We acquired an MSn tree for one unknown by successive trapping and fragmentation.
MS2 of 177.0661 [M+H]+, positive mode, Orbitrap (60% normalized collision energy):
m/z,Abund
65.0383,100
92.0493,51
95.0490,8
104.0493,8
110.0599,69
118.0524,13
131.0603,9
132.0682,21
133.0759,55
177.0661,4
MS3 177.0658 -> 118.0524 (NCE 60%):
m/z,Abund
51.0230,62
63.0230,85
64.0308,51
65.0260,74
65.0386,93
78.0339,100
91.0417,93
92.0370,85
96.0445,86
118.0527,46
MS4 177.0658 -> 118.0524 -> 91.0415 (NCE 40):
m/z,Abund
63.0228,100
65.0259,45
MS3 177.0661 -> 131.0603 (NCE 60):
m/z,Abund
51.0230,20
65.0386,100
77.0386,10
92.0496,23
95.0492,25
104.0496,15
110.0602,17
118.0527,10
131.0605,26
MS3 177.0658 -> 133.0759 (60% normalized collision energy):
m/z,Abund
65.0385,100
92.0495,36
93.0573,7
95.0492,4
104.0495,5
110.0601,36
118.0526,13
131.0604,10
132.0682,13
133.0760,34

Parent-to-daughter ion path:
C9H9N2O2+ -(C2H3O2)-> C7H6N2+ -(CHN)-> C6H5N+
C9H9N2O2+ -(CH2O2)-> C8H7N2+
C9H9N2O2+ -(CO2)-> C8H9N2+
1. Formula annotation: C9H8N2O2
2. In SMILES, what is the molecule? Cc1ccc2ncc(C(=O)O)n2c1
